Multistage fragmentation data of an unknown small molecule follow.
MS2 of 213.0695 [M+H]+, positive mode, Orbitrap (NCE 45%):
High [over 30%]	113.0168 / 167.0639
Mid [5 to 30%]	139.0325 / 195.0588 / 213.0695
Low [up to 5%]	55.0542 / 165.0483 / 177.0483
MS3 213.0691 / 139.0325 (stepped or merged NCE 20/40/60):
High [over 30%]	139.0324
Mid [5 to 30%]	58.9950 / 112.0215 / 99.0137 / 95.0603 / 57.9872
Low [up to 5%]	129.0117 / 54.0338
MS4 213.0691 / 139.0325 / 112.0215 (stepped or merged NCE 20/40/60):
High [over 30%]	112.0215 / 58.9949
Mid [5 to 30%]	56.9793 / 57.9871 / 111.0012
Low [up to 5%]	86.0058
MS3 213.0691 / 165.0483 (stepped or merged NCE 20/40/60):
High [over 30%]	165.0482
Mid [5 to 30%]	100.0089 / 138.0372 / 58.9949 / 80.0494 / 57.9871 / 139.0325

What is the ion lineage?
C9H13N2O2S+, minus C3H6O2 gives C6H7N2S+, minus CHN gives C5H6NS+
C9H13N2O2S+, minus CH4O2 gives C8H9N2S+
{"formula": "C9H12N2O2S", "smiles": "O=C(O)C1CCN(c2nccs2)CC1"}
